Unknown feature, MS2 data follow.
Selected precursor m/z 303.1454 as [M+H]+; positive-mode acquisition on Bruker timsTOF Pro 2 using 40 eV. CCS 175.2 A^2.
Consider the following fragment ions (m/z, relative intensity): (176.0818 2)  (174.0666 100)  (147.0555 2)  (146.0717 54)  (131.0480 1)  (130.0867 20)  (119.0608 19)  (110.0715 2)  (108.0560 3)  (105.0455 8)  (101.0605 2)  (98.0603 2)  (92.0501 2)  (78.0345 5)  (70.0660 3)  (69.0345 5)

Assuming [M+H]+, what neutral mass results? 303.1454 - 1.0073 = 302.1381 Da.
Tolerance 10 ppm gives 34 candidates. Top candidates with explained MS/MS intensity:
C15H18N4O3 +0.8 ppm, 100%
C11H22F3N2O2P +3.4 ppm, 90%
C13H23N2O4P -4.7 ppm, 99%
C11H14N10O +9.7 ppm, 99%
Same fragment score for C15H18N4O3 and C11H14N10O; reported formula C15H18N4O3 (error +0.8 ppm, RDBE 9).
Given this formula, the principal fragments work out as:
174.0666 C9H8N3O+, loss of C6H11NO2
146.0717 C8H8N3+, loss of C7H11NO3
130.0867 C6H12NO2+, loss of C9H7N3O
78.0345 C5H4N+, loss of C10H15N3O3
69.0345 C4H5O+, loss of C11H14N4O2
Structure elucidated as COC(=O)C1(C)CN(C(=O)c2cnc3cc(C)nn3c2C)C1; its formula is C15H18N4O3.
